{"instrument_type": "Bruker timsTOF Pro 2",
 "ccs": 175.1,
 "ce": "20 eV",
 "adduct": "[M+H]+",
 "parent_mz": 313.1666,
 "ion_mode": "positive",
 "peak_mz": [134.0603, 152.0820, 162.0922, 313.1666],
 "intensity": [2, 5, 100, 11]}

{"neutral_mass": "312.1586", "formula": "C17H20N4O2", "smiles": "Cc1cncc(NC(=O)NC2CCCOC2c2ccncc2)c1"}
